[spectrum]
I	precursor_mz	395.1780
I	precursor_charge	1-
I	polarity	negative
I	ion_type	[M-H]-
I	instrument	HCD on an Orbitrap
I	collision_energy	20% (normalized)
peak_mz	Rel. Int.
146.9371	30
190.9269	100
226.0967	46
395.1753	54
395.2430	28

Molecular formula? C23H25FN2O3.
